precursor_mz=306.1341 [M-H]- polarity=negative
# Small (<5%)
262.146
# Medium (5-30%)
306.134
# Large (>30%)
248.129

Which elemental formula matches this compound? C16H21NO5
What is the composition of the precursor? C16H20NO5-
For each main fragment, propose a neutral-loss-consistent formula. 248.129 C14H18NO3-
Which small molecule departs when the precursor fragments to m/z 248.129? C2H2O2
Resolved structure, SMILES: CC1(C)OCCC1CNC(=O)c1cccc(OCC(=O)O)c1
Proper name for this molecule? 2-(3-{[(2,2-dimethyloxolan-3-yl)methyl]carbamoyl}phenoxy)acetic acid
Instrument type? Bruker timsTOF Pro 2
Energy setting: 20 eV
Collision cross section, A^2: 183.4
